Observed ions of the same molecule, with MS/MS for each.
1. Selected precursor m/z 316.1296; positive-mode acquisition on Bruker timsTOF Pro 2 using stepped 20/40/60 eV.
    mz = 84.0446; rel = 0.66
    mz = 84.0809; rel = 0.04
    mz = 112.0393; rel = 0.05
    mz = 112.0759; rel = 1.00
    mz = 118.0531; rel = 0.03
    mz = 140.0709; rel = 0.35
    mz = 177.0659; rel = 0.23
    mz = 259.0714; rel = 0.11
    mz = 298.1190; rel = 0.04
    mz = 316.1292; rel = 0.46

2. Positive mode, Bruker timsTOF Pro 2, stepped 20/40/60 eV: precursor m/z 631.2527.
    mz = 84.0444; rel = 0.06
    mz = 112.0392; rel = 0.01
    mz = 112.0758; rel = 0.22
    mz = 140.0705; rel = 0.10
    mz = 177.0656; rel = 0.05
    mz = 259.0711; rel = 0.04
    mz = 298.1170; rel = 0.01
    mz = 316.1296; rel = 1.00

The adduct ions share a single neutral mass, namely 315.1223 from 316.1296 as [M+H]+; 315.1227 from 631.2527 as [2M+H]+.
Identify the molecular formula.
C16H17N3O4
Peak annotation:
from the [M+H]+ precursor, 259.0714 C13H11N2O4+; 177.0659 C9H9N2O2+; 140.0709 C7H10NO2+; 112.0759 C6H10NO+; 84.0446 C4H6NO+
Q: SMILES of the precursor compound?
CCN1CC(C(=O)Nc2cccc3c2C(=O)N(C)C3=O)CC1=O
Substance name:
1-ethyl-N-(2-methyl-1,3-dioxo-2,3-dihydro-1H-isoindol-4-yl)-5-oxopyrrolidine-3-carboxamide
